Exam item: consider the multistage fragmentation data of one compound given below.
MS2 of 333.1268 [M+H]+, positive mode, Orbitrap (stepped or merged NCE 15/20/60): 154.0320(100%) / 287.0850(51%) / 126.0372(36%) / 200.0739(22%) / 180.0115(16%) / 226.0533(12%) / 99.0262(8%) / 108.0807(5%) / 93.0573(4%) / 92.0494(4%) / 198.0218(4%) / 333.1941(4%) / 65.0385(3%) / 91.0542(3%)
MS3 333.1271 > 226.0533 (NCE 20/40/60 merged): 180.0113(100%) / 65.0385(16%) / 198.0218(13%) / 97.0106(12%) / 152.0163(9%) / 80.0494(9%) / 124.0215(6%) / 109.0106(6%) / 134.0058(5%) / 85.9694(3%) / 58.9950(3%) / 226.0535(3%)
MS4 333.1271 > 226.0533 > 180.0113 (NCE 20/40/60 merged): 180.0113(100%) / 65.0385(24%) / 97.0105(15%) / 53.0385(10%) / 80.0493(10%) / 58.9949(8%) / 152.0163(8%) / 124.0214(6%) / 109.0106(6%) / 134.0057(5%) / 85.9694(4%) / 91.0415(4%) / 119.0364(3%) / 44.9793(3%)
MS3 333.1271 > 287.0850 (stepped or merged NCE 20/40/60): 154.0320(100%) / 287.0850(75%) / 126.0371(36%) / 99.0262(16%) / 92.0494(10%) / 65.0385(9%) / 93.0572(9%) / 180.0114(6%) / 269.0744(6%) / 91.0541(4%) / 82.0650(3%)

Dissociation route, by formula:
C17H21N2O3S+ -(C7H9N)-> C10H12NO3S+ -(C2H6O)-> C8H6NO2S+
C17H21N2O3S+ -(C2H6O)-> C15H15N2O2S+
What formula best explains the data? C17H20N2O3S. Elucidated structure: Cc1ccccc1NC(=O)Nc1sc(C)c(C)c1C(=O)OCC.
